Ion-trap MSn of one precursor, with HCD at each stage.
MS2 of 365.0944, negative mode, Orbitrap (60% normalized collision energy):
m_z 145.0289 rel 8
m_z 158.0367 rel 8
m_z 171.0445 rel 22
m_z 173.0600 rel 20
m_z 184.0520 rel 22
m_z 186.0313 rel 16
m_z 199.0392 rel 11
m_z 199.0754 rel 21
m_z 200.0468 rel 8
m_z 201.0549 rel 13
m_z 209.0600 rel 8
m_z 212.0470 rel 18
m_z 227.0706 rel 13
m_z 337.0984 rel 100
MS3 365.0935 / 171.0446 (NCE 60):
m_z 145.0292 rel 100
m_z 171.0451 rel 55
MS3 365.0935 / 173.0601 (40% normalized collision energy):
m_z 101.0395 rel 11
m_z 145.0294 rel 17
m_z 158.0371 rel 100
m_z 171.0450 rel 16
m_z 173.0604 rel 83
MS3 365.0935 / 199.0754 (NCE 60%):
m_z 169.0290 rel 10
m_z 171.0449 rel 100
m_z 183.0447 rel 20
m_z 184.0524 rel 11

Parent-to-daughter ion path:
C22H18ClO3-, minus C11H11ClO gives C11H7O2-
C22H18ClO3-, minus C11H9ClO gives C11H9O2-
C22H18ClO3-, minus C9H7ClO gives C13H11O2-
- What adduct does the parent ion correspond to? [M-H]-
- Composition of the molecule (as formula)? C22H19ClO3
- Any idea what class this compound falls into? Naphthalenes / Naphthoquinones
- What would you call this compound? Atovaquone
- What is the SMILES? O=C1C(=O)c2ccccc2C(O)=C1C1CCC(c2ccc(Cl)cc2)CC1
